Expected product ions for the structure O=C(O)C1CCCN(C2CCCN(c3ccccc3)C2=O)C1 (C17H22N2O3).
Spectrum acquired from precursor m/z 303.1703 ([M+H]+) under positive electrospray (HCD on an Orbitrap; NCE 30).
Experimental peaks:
**abundant** 146.0963 / 182.1177
**less abundant** 148.1119 / 285.1608 / 303.1715
**low abundance** 63.0215 / 84.0804 / 126.0914 / 154.0857
